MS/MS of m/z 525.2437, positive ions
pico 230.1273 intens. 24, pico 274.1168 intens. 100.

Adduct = [2M+Na]+
Formula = C12H17N3O3
Precursor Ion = C24H34N6NaO6+
Fragments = 274.1168 C12H17N3NaO3+, 230.1273 C11H17N3NaO+
Smiles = CCCc1nn(C2CCN(C3CC3)C2=O)c(=O)o1
Instrument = Bruker timsTOF Pro 2
Collision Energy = 40 eV
Ccs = 230.6
